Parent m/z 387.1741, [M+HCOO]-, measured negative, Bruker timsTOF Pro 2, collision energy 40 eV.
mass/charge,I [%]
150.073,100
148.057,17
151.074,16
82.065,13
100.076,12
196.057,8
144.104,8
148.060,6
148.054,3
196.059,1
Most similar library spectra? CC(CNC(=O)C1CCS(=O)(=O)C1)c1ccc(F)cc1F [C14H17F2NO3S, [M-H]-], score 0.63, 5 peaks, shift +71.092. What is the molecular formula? C17H24F2N2O3. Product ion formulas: 150.073 C9H9FN-, 148.057 C9H7FN-, 144.104 C7H14NO2-, 100.076 C5H10NO-, 82.065 C5H8N-. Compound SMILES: CC(O)CC1COCCN1C(=O)NCC(C)c1ccc(F)cc1F.
